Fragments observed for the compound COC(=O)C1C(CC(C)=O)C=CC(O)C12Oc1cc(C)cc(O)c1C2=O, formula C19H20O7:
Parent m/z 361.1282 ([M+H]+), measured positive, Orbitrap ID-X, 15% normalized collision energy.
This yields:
```
151.0389 (rel. 14)
219.0654 (rel. 56)
241.0863 (rel. 6)
253.0494 (rel. 6)
265.0865 (rel. 2)
283.0966 (rel. 100)
285.0757 (rel. 13)
311.0914 (rel. 5)
322.1041 (rel. 12)
325.1075 (rel. 5)
343.1170 (rel. 12)
```
